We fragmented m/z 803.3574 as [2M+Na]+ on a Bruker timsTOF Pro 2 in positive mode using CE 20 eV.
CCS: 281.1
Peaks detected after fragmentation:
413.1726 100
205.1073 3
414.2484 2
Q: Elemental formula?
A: C18H26N6O2S
